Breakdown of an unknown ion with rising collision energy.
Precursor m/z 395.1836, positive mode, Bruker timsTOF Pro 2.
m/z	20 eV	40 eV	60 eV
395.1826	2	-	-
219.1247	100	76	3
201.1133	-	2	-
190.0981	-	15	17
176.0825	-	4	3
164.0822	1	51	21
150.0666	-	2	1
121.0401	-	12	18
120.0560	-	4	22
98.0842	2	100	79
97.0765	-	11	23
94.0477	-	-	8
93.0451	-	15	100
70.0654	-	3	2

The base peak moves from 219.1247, C11H15N4O+, at the lowest energy to 93.0451, C5H5N2+, at the highest.
Adduct: [M+H]+
Formula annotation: C20H22N6O3
Name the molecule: 2-(4-{[3-(4-methoxyphenyl)-1,2,4-oxadiazol-5-yl]methyl}piperazine-1-carbonyl)-5-methylpyrazine
Deduced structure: COc1ccc(-c2noc(CN3CCN(C(=O)c4cnc(C)cn4)CC3)n2)cc1
